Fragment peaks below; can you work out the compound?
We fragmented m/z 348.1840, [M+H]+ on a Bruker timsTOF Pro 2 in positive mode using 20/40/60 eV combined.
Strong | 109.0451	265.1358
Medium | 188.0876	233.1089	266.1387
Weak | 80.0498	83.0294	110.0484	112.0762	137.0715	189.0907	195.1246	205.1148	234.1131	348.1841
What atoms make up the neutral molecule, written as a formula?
C17H22FN5O2
Which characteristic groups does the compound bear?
amide, methoxy, tertiary amine, benzene ring, pyrrolidine, aryl fluoride
State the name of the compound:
N-[(2-fluorophenyl)methyl]-2-[(2S,4R)-4-methoxy-2-(4-methyl-4H-1,2,4-triazol-3-yl)pyrrolidin-1-yl]acetamide
Structure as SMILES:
COC1CC(c2nncn2C)N(CC(=O)NCc2ccccc2F)C1
